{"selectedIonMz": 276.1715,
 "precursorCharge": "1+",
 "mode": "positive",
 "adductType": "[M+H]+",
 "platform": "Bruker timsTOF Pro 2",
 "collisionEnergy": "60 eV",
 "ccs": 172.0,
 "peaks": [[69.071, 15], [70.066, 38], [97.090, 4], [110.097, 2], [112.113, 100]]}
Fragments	112.113 C7H14N+, 97.090 C6H11N+, 70.066 C4H8N+, 69.071 C5H9+
Formula	C15H21N3O2
Smiles	Cc1cc(-c2noc(CN3CCC(C)CC3)n2)c(C)o1
